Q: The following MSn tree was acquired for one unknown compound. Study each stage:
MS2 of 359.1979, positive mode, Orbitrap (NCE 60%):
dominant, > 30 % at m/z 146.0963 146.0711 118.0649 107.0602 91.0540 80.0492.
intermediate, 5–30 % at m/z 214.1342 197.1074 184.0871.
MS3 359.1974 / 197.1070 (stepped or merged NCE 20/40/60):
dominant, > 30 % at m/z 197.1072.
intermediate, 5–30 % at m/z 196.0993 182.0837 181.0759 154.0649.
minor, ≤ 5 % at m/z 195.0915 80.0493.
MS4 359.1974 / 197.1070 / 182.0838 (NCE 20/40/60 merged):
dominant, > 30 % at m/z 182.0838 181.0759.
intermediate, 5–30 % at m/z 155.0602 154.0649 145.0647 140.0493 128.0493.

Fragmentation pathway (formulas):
C21H23N6+, minus C8H10N4 gives C13H13N2+, minus CH3 gives C12H10N2+
{"adduct": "[M+H]+", "formula": "C21H22N6", "smiles": "CCc1c(NCc2ncnn2-c2ccccc2)cnn1-c1ccccc1C"}
